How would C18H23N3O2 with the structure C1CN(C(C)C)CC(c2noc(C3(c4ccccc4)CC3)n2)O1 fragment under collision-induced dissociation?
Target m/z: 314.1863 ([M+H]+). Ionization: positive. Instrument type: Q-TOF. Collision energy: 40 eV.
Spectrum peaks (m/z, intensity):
153.1030 3 C8H13N2O+
128.1074 28 C7H14NO+
117.0701 60 C9H9+
115.0545 15 C9H7+
111.0555 3 C5H7N2O+
91.0540 7 C7H7+
86.0600 100 C4H8NO+
CCS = 185.2
